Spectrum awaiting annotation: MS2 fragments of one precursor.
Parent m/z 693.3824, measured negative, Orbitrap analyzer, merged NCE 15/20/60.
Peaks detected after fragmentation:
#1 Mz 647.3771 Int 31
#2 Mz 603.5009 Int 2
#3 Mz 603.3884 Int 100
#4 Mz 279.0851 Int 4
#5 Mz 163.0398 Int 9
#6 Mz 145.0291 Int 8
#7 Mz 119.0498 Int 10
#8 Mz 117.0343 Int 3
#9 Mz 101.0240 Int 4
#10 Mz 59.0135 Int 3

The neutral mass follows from [M+HCOO]- as 693.3824 - 44.9982 = 648.3842 Da.
Candidates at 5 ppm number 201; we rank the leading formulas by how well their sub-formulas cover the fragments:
C33H50F6N4O2 +0.6 ppm, 99%
C38H58F2O2S2 -0.7 ppm, 99%
C32H52N6O8 -0.7 ppm, 99%
C36H56O10 -4.9 ppm, 96%
Coverage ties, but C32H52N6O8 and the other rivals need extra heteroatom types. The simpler C36H56O10 is right (-4.9 ppm; RDBE 9).
Peak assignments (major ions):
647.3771 C36H55O10-, loss of formic acid from the adduct (CH2O2)
603.3884 C35H55O8-, loss of C2H2O4
163.0398 C9H7O3-, loss of C28H50O9
145.0291 C9H5O2-, loss of C28H52O10
119.0498 C8H7O-, loss of C29H50O11
Identify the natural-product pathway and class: Terpenoids; Triterpenoids
Reported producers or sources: Tetraena coccinea, Nauclea diderrichii and 3 more
On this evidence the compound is Quinovic acid 3-O-beta-D-glucoside (C36H56O10), SMILES CC1CCC2(C(=O)O)CCC3(C(=O)O)C(=CCC4C5(C)CCC(OC6OC(CO)C(O)C(O)C6O)C(C)(C)C5CCC43C)C2C1C.
